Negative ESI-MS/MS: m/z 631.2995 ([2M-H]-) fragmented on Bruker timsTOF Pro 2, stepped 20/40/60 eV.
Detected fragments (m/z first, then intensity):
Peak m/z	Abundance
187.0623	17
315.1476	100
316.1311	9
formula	C16H20N4O3
groups	carboxylic acid; amide; benzene ring
name	3,4-dimethyl-3-{[4-(1H-1,2,3-triazol-1-yl)phenyl]formamido}pentanoic acid
smiles	CC(C)C(C)(CC(=O)O)NC(=O)c1ccc(-n2ccnn2)cc1
